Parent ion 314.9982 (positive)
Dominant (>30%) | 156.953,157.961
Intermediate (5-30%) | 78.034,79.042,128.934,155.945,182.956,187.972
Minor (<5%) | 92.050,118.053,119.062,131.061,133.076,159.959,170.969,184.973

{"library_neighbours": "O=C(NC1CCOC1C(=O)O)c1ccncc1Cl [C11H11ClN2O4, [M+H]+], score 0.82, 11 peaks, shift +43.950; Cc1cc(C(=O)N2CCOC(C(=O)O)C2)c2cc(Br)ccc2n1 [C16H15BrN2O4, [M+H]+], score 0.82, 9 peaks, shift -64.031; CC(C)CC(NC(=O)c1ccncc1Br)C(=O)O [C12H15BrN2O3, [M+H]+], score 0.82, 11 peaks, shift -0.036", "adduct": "[M+H]+", "formula": "C11H11BrN2O4", "smiles": "O=C(O)C1CN(C(=O)c2ccncc2Br)CCO1", "name": "4-(3-bromopyridine-4-carbonyl)morpholine-2-carboxylic acid", "instrument": "Bruker timsTOF Pro 2", "collision_energy": "60 eV", "ccs": "158.7"}
